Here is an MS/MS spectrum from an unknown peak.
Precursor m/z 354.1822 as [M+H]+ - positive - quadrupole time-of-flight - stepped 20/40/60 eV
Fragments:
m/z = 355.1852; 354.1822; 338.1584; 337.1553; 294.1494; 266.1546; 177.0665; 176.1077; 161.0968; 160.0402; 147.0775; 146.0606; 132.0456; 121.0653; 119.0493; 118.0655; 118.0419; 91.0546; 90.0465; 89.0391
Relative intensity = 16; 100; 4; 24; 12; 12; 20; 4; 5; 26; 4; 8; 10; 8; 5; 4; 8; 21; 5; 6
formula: C20H23N3O3
groups: amide, methoxy, urea, benzene ring, pyrrolidine
smiles: COc1ccc(C2CCN(C(=O)c3ccc(CNC(N)=O)cc3)C2)cc1
